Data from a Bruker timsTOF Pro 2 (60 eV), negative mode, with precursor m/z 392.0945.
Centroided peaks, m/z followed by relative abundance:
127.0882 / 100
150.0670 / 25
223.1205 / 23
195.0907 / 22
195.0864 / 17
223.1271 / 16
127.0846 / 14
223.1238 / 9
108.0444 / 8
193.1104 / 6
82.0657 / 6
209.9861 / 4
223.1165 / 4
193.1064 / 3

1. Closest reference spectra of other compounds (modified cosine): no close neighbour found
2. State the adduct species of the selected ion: [M-H]-
3. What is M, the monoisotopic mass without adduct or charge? 393.1026
4. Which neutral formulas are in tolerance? C17H20ClN5O2S (-2.2 ppm), C12H22F3N3O4S2 (+3.5 ppm), C16H14F3N7S (+8.7 ppm); 151 CHNOPSFCl formulas within 10 ppm
5. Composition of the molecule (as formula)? C17H20ClN5O2S
6. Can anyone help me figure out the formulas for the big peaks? 150.0670 C7H8N3O-, 127.0882 C6H11N2O-, 108.0444 C6H6NO-
7. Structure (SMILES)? CN(C(=O)Nc1nnc(-c2cccc(Cl)c2)s1)C1CCN2CCOC1C2
8. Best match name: 3-[5-(3-chlorophenyl)-1,3,4-thiadiazol-2-yl]-1-methyl-1-{4-oxa-1-azabicyclo[3.3.1]nonan-6-yl}urea
